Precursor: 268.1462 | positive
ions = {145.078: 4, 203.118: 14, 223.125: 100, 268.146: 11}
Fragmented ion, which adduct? [M+H]+. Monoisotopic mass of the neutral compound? 267.1383. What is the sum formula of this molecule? C13H18FN3O2. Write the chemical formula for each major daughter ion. 223.125 C12H16FN2O+, 203.118 C12H15N2O+, 145.078 C6H10FN2O+. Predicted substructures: amide, tertiary amine, pyrrolidine. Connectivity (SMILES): NC(=O)C1CC(F)CN1Cc1noc2c1CCCC2. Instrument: Bruker timsTOF Pro 2. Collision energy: 20 eV. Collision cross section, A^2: 161.4.
